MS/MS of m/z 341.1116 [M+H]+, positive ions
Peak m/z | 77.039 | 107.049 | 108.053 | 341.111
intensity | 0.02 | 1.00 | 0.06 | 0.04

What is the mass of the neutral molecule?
340.1035
Chemical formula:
C16H15F3N2O3
Peak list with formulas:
107.049 C7H7O+
What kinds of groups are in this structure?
amide; phenol; benzene ring; pyridine; trifluoromethyl
Annotation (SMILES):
CN(Cc1cccc(O)c1)C(=O)c1cccc(OCC(F)(F)F)n1
Best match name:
N-[(3-hydroxyphenyl)methyl]-N-methyl-6-(2,2,2-trifluoroethoxy)pyridine-2-carboxamide
Which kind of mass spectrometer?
Bruker timsTOF Pro 2
Collision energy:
20 eV
CCS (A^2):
175.2
